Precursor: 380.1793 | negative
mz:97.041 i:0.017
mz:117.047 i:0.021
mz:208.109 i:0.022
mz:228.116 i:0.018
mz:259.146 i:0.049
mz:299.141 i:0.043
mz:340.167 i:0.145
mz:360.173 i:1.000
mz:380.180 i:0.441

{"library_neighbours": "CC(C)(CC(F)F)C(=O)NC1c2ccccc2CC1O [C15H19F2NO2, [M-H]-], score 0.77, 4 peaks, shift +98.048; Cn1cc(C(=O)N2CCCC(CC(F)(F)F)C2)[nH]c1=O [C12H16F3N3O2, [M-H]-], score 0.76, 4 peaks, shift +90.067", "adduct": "[M-H]-", "formula": "C19H25F2N3O3", "fragments": "360.173 C19H23FN3O3-, 340.167 C19H22N3O3-, 299.141 C17H19N2O3-", "smiles": "O=C(CNC(=O)C1CCN(C(=O)CCc2ccccc2)CC1)NCC(F)F", "instrument": "Bruker timsTOF Pro 2", "collision_energy": "20 eV", "ccs": "197.6"}
